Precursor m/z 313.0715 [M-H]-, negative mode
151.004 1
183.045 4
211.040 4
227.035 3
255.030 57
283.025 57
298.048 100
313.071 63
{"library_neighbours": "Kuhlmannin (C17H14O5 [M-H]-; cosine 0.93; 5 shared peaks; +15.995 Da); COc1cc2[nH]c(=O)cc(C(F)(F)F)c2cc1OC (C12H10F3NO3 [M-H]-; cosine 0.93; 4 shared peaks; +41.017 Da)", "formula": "C17H14O6", "name": "Kumatakenin", "smiles": "COc1cc(O)c2c(=O)c(OC)c(-c3ccc(O)cc3)oc2c1", "reported_from": "Glycyrrhiza glabra, Chiliadenus iphionoides, among others", "instrument": "Orbitrap ID-X", "collision_energy": "stepped or merged NCE 20/30/60"}
